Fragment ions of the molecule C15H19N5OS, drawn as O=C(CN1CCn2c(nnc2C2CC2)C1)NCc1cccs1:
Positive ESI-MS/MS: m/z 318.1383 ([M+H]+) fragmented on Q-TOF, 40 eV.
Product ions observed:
Peak,mass,Abundance,annotation
1,97.011,100,C5H5S+
2,122.072,35,C6H8N3+
3,149.083,10,C7H9N4+
4,149.108,6,
5,151.098,7,C7H11N4+
6,163.098,20,C8H11N4+
7,164.106,36,
8,177.114,11,C9H13N4+
CCS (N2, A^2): 171.5
